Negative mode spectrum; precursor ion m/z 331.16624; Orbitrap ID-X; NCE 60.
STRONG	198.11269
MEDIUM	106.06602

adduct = [M-H]-
candidate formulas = C18H24N2O4 (-0.3 ppm), C11H24N8O2S (-2.3 ppm), C12H25N6O3P (+2.8 ppm), C13H24F4N2O3 (+3.6 ppm), C11H21F5N6 (-3.8 ppm); 18 CHNOPSFCl formulas within 5 ppm
formula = C18H24N2O4
fragments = 198.11269 C10H16NO3-; 106.06602 C7H8N-
smiles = Cc1ccncc1CC(=O)N1CCC(C2CCC(C(=O)O)O2)CC1
